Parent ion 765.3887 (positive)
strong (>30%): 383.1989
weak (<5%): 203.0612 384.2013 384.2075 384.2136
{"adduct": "[2M+H]+", "neutral_mass": "382.1917", "formula": "C20H23FN6O", "precursor_ion": "C40H47F2N12O2+", "smiles": "CCc1nc(C2CCN(C(=O)c3cc(C)n(-c4ccc(F)cc4)n3)CC2)n[nH]1", "instrument": "Bruker timsTOF Pro 2", "collision_energy": "40 eV", "ccs": "278.2"}
